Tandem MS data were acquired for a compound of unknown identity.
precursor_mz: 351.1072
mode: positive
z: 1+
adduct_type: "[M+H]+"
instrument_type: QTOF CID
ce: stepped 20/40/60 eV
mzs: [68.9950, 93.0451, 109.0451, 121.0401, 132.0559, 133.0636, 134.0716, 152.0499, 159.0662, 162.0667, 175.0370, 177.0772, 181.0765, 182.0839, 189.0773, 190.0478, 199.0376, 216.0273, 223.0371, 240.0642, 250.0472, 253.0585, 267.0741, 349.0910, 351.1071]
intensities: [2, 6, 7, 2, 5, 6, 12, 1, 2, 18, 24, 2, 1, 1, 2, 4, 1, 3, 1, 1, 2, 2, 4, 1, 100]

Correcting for [M+H]+, the parent compound comes out at 351.1072 - 1.0073 = 350.0999 Da.
Candidate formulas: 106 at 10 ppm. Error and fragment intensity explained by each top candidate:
C18H17ClF2N2O +0.5 ppm, 94%
C9H13F3N10S +0.5 ppm, 98%
C17H17F2N2O2P +1.0 ppm, 95%
C16H13F3N4O2 +2.5 ppm, 100%
C10H15FN6O7 +3.7 ppm, 93%
The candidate C16H13F3N4O2 wins on explained fragment intensity; error +2.5 ppm, RDBE 11.
Annotated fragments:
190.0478 C8H7F3NO+, loss of C8H7N3O
175.0370 C8H6F3O+, loss of C8H8N4O
162.0667 C8H8N3O+, loss of C8H6F3NO
134.0716 C7H8N3+, loss of C9H6F3NO2
132.0559 C7H6N3+, loss of C9H8F3NO2
On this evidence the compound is 3-methyl-N-{[4-(trifluoromethoxy)phenyl]methyl}-[1,2,4]triazolo[4,3-a]pyridine-6-carboxamide (C16H13F3N4O2), SMILES Cc1nnc2ccc(C(=O)NCc3ccc(OC(F)(F)F)cc3)cn12.
Isomeric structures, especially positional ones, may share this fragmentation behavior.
